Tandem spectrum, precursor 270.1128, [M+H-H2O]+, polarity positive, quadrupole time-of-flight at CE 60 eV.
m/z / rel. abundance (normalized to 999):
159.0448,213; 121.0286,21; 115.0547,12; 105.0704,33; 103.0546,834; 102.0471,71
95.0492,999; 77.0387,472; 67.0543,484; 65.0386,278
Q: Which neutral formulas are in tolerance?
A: C16H17NO4 (+1.2 ppm), C9H17N7O2S (-1.2 ppm), C14H19F2NOS (+1.9 ppm), C10H22ClNO6 (+8.8 ppm); 31 CHNOPSFCl formulas within 10 ppm
Q: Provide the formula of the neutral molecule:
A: C16H17NO4
Q: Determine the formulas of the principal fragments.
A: 103.0546 C8H7+, 95.0492 C6H7O+, 77.0387 C6H5+, 67.0543 C5H7+, 65.0386 C5H5+
Q: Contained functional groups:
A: carboxylic acid; amide; benzene ring; furan
Q: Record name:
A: rac-(1R,2S)-2-(5-methyl-1-benzofuran-2-amido)cyclopentane-1-carboxylic acid
Q: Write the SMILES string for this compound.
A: Cc1ccc2oc(C(=O)NC3CCCC3C(=O)O)cc2c1
